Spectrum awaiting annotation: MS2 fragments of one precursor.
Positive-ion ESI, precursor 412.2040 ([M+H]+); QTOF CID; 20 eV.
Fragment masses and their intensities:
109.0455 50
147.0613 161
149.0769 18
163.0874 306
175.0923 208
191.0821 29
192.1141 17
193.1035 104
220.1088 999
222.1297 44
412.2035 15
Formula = C23H26FN3O3
Smiles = COc1cc(-c2noc(CNC3(Cc4ccc(F)cc4)CCOCC3)n2)ccc1C
